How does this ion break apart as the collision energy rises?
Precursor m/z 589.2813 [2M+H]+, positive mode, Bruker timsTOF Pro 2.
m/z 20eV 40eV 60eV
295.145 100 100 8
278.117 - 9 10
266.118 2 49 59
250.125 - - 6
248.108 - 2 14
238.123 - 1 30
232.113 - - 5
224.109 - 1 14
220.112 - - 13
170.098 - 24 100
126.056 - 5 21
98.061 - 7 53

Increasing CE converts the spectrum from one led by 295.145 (C18H19N2O2+) to one led by 170.098 (C12H12N+).
Question: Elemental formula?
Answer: C18H18N2O2
Question: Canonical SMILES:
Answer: O=C1CCC(C(=O)Nc2ccccc2-c2ccccc2)CN1
